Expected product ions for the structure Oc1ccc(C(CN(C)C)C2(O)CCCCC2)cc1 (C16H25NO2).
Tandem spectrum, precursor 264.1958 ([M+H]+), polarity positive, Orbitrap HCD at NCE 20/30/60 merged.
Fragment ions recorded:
58.0650:100[C3H8N+] 107.0490:14[C7H7O+] 133.0646:5[C9H9O+] 201.1275:4[C14H17O+] 246.1854:21[C16H24NO+] 264.1960:18[C16H26NO2+]
